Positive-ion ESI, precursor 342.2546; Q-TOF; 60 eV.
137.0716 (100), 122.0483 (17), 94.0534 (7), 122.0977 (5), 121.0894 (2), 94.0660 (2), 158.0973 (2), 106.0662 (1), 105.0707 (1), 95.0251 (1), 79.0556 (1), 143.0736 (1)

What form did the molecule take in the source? [M+H]+
What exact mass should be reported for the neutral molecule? 341.2467
Empirical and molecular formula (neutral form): C21H31N3O
In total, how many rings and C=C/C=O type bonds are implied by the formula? 8
Proposed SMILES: CCc1cccc(CC)c1NC(=O)c1cc(C(C)C)n(C(C)(C)C)n1
